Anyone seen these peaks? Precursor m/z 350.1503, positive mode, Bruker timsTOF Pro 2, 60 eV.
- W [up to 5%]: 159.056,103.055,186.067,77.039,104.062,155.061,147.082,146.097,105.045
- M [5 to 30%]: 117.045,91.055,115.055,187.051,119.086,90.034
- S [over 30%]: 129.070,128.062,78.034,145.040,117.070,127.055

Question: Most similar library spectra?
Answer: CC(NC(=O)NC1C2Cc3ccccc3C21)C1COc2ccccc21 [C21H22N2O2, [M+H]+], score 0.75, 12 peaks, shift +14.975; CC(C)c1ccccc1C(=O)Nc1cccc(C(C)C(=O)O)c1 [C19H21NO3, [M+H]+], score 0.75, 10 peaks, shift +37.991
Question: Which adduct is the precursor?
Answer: [M+H]+
Question: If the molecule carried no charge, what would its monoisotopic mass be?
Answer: 349.1426
Question: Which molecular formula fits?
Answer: C20H19N3O3
Question: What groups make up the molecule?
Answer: amide; alcohol; benzene ring; pyridine
Question: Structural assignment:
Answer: Cc1onc(-c2ccccn2)c1C(=O)NC1c2ccccc2CCC1O
